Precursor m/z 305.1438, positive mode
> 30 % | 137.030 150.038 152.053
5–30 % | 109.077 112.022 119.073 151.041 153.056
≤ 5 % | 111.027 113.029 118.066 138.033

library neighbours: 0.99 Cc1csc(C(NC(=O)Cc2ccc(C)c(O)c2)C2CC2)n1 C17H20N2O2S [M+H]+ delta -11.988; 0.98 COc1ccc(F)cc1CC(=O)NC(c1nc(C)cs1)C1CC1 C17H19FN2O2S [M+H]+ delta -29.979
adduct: [M+H]+
neutral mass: 304.1358
candidate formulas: C15H20N4OS (+2.4 ppm), C12H18F6N2 (-2.9 ppm), C14H22ClFN2O2 (+3.7 ppm), C13H22FN2O3P (+4.3 ppm), C19H22ClF (-9.5 ppm); 32 CHNOPSFCl formulas within 10 ppm
formula: C15H20N4OS
smiles: s1cc(C)nc1C(NC(=O)Cc1cnn(C)c1C)C1CC1
instrument: Bruker timsTOF Pro 2
collision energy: 40 eV
ccs: 172.0
